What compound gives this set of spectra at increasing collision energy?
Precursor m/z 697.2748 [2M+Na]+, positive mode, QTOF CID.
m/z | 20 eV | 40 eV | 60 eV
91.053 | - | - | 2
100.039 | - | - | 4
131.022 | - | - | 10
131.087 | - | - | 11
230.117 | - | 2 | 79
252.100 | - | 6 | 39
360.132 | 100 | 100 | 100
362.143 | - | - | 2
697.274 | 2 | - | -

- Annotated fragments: 360.132 C19H19N3NaO3+, 131.087 C10H11+
- Which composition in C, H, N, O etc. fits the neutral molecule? C19H19N3O3
- What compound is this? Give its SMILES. O=C(CCc1nc(-c2ccoc2)no1)N1CCC(c2ccccc2)C1
